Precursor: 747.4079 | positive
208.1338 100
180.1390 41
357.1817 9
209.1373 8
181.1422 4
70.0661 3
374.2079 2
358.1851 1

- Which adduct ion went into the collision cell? [2M+H]+
- Identify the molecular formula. C20H27N3O4
- Identify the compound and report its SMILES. COc1ccc(C(N)=O)cc1NC(=O)C1CCCN1C(=O)C1CCCCC1
- Identify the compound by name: N-(5-carbamoyl-2-methoxyphenyl)-1-cyclohexanecarbonylpyrrolidine-2-carboxamide
- Instrument: Bruker timsTOF Pro 2
- CE: 40 eV
- Collision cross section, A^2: 282.3
